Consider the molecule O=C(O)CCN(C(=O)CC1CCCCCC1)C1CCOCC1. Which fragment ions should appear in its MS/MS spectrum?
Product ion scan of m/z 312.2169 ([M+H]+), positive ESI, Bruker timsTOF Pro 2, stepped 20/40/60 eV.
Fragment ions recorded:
mz_values = { 312.218, 294.208, 174.114, 156.103, 139.113, 114.092, 111.118, 102.056, 84.045, 69.071 };
intensity_values = { 10, 7, 100, 3, 11, 10, 10, 5, 2, 2 };
ion = ["C17H30NO4+", "C17H28NO3+", "C8H16NO3+", "C8H14NO2+", "C9H15O+", "C6H12NO+", "C8H15+", "C4H8NO2+", "C4H6NO+", "C5H9+"]
